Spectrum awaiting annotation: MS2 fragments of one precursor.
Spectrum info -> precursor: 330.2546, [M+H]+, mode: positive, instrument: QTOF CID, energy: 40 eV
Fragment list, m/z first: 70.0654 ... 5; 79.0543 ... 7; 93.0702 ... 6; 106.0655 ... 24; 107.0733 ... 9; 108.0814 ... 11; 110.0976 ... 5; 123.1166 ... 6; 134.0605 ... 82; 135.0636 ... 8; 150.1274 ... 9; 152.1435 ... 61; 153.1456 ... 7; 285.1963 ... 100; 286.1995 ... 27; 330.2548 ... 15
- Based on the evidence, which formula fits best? C20H31N3O
- Inferred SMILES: Cc1ccc(CC(=O)N2CCC3(CCC(N(C)C)CC3)CC2)cn1
